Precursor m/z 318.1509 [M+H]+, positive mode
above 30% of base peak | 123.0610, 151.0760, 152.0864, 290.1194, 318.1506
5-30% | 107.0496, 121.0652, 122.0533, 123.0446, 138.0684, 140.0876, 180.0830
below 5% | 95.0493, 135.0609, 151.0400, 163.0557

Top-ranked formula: C18H20FNO3. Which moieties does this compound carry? amide, benzene ring, aryl fluoride. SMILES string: CCOc1ccccc1OCC(=O)NCCc1ccc(F)cc1. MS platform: Bruker timsTOF Pro 2. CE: 20 eV. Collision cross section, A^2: 173.1.
